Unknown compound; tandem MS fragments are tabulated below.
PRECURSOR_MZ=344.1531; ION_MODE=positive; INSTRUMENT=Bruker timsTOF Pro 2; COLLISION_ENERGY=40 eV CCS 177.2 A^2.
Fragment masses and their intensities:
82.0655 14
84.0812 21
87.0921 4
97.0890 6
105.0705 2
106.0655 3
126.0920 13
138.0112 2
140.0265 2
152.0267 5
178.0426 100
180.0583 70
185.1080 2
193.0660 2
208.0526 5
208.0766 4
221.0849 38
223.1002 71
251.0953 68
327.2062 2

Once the [M+H]+ adduct is accounted for, M = 344.1531 - 1.0073 = 343.1458 Da.
Accurate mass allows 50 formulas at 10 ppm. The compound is C19H22ClN3O (+2.0 ppm, 10 rings plus double bonds).
Fragments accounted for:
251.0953 C13H16ClN2O+, loss of C6H7N
223.1002 C12H16ClN2+, loss of C7H7NO
221.0849 C12H14ClN2+, loss of C7H9NO
180.0583 C10H11ClN+, loss of C9H12N2O
178.0426 C10H9ClN+, loss of C9H14N2O
126.0920 C7H12NO+, loss of C12H11ClN2
97.0890 C6H11N+, loss of C13H12ClN2O
84.0812 C5H10N+, loss of C14H13ClN2O; tetrahydropyridinium (piperidine type)
82.0655 C5H8N+, loss of C14H15ClN2O
Substructure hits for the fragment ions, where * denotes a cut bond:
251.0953 *CN(C)C1CCCN(c2ccccc2Cl)C1=O
Annotation: CN(CCc1ccccn1)C1CCCN(c2ccccc2Cl)C1=O, C19H22ClN3O
